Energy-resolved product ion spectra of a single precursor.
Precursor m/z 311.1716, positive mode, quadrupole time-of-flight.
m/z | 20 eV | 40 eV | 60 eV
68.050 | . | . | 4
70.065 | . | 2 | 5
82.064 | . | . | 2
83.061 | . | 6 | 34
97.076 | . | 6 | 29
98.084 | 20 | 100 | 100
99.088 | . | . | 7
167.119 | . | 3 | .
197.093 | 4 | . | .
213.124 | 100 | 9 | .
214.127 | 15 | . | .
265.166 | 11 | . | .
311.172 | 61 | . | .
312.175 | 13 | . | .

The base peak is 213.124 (C10H17N2O3+) when the collision energy is low and 98.084 (C5H10N2+) when it is high.
Adduct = [M+H]+
Fragments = 265.166 C13H21N4O2+; 213.124 C10H17N2O3+; 98.084 C5H10N2+; 97.076 C5H9N2+; 83.061 C4H7N2+
Formula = C14H22N4O4
Smiles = CCc1nc(CN2CCN(C3(C(=O)O)CCOC3)CC2)no1
